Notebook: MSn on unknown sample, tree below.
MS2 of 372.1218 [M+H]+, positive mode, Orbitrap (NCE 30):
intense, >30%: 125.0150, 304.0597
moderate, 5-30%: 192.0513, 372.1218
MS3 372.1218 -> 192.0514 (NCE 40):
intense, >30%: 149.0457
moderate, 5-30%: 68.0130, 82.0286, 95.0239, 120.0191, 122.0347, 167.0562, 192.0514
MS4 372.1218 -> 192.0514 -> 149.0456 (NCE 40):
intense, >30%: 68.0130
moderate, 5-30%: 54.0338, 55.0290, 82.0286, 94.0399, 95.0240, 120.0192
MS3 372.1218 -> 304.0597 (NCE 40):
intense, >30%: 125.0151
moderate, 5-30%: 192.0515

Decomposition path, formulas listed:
C18H19ClN5O2+ -(C11H13Cl)-> C7H6N5O2+ -(CHNO)-> C6H5N4O+
C18H19ClN5O2+ -(C5H8)-> C13H11ClN5O2+
Formula: C18H18ClN5O2
Smiles: O=c1[nH]c2nc(NCc3ccccc3Cl)ncc2c(=O)n1C1CCCC1
